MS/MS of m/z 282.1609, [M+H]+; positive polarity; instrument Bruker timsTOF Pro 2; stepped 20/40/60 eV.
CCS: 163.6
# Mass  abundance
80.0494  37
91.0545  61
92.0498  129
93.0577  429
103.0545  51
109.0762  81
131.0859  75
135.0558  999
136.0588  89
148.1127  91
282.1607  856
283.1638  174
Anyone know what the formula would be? C17H19N3O
Putative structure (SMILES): O=C(NCc1cccnc1)NCC1(c2ccccc2)CC1
Compound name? 3-[(1-phenylcyclopropyl)methyl]-1-[(pyridin-3-yl)methyl]urea
